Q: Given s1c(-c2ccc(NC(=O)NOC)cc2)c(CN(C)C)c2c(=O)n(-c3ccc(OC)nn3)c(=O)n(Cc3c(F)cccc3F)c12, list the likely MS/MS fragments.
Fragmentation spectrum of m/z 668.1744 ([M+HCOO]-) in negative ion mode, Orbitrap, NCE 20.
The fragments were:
407.103	4
422.115	72
449.102	9
495.133	5
549.150	77
590.140	4
622.166	100
